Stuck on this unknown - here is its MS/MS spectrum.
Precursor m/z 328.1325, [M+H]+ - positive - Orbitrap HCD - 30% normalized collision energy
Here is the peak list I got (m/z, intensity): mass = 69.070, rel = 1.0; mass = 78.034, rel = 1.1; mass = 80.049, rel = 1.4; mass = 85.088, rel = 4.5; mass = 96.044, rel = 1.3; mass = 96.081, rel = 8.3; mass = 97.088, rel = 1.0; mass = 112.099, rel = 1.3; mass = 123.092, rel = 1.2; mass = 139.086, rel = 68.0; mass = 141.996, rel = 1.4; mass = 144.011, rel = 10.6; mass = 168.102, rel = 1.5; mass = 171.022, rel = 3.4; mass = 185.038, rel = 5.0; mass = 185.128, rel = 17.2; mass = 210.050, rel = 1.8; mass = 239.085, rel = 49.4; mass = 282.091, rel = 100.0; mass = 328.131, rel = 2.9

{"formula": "C14H21N3O4S", "smiles": "CCOC(=O)NCC1CCN(S(=O)(=O)c2cccnc2)CC1"}
